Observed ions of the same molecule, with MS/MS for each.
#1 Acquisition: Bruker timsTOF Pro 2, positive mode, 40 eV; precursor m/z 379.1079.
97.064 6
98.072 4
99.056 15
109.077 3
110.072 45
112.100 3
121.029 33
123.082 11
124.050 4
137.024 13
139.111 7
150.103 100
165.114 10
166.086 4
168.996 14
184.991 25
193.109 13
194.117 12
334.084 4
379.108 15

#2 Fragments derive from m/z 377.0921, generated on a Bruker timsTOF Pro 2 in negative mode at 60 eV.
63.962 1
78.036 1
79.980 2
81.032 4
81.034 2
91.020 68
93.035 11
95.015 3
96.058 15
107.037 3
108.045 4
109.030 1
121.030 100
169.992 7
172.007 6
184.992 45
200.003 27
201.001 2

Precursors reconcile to 378.1006 from 379.1079 as [M+H]+; 378.0994 from 377.0921 as [M-H]-.
Formula	C16H18N4O5S
Fragments	from the [M-H]- precursor, 200.003 C7H6NO4S-, 121.030 C7H5O2-, 96.058 C4H6N3-, 93.035 C6H5O-, 91.020 C6H3O-
Smiles	Cn1nccc1N1CCCC(NS(=O)(=O)c2ccc3c(c2)OCO3)C1=O
